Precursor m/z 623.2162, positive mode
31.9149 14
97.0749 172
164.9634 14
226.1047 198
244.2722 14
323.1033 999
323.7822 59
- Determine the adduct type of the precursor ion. [2M+Na]+
- Neutral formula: C13H20N2O4S
- Which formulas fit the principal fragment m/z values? 323.1033 C13H20N2NaO4S+, 97.0749 C5H9N2+
- Output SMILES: Cc1coc(C)c1C(=O)NCC1CCN(S(C)(=O)=O)C1
- Instrument: Bruker timsTOF Pro 2
- Which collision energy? 60 eV
- CCS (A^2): 234.4
